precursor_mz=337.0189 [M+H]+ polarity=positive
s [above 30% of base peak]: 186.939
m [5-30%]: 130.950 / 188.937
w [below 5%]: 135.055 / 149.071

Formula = C14H13BrN2O3
Fragments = 186.939 C6H4BrO2+; 130.950 C4H4Br+
Rdbe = 9
Smiles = Cc1ccc2c(n1)OCCN2C(=O)c1cc(C)c(Br)o1
Instrument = Bruker timsTOF Pro 2
Collision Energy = 40 eV
Ccs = 168.3
